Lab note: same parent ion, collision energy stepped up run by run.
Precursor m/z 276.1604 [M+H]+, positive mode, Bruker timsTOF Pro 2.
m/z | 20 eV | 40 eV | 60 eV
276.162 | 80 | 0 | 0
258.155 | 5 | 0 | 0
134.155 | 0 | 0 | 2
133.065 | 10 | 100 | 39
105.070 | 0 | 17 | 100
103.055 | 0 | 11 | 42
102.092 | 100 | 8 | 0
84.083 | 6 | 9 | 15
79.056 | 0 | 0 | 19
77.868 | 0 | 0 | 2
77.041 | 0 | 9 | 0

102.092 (C5H12NO+) dominates at low energy and 105.070 (C8H9+) at high energy.
FRAGMENTS: 133.065 C9H9O+; 105.070 C8H9+; 103.055 C8H7+; 102.092 C5H12NO+; 84.083 C5H10N+; 79.056 C6H7+
FORMULA: C16H21NO3
SMILES: OCC1CCCN1C(=O)CC1CCOc2ccccc21
NAME: 2-(3,4-dihydro-2H-1-benzopyran-4-yl)-1-[2-(hydroxymethyl)pyrrolidin-1-yl]ethan-1-one
